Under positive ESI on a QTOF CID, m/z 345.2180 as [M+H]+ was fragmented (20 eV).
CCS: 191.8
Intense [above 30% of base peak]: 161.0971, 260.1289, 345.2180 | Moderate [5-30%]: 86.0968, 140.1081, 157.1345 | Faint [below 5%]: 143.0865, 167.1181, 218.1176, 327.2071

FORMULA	C20H28N2O3
SMILES	c1cccc(C2(C(=O)NCCC(=O)NC3CCCC3)CCOCC2)c1
NAME	N-cyclopentyl-3-[(4-phenyloxan-4-yl)formamido]propanamide
